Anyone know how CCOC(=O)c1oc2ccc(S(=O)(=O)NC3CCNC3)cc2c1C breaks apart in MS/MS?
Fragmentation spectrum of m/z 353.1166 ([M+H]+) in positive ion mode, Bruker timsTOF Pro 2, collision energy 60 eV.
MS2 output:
large [above 30% of base peak] | 203.0458 / 175.0393 [C10H7O3+] / 174.0321 / 147.0444 [C9H7O2+] / 131.0498 [C9H7O+] / 119.0495 / 103.0546 [C8H7+] / 91.0544
CCS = 192.3
